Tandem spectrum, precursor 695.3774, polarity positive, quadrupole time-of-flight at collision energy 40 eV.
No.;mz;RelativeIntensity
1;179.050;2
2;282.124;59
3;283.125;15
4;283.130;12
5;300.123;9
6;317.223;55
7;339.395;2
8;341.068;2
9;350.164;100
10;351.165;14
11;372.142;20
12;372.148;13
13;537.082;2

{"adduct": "[2M+H]+", "formula": "C18H25N3O4", "smiles": "COc1ccc(C2(CNC(=O)N3CCNC(=O)C3)CCOCC2)cc1", "name": "N-{[4-(4-methoxyphenyl)oxan-4-yl]methyl}-3-oxopiperazine-1-carboxamide"}
